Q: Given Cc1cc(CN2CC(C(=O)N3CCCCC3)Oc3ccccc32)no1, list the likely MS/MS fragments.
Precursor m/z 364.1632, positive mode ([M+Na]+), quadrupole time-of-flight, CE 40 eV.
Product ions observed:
261.100 / 10; 259.144 / 19 C15H19N2O2+; 204.076 / 17 C10H10N3O2+; 174.056 / 23 C10H8NO2+
151.050 / 61 C7H7N2O2+; 150.066 / 14 C7H8N3O+; 148.076 / 100 C9H10NO+; 140.108 / 13 C8H14NO+
136.051 / 12; 135.056 / 23 C7H7N2O+; 120.044 / 10 C7H6NO+; 119.086 / 36
112.076 / 11 C6H10NO+; 105.070 / 16 C8H9+; 84.081 / 30 C5H10N+
Collision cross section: 184.0
